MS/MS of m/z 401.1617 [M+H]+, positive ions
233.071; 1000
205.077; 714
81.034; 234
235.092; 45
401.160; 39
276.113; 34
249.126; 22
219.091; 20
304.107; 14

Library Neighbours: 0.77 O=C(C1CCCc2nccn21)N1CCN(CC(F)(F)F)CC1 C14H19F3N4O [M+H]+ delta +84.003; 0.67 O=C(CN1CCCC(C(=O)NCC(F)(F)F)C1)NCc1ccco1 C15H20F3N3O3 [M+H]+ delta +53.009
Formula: C23H20N4O3
Fragments: 276.113 C17H14N3O+, 233.071 C15H9N2O+, 205.077 C14H9N2+, 81.034 C5H5O+
Smiles: CN(CC(=O)NCc1ccco1)C(=O)c1cc(-c2cccnc2)nc2ccccc12
Instrument: Bruker timsTOF Pro 2
Collision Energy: 40 eV
Ccs: 197.9
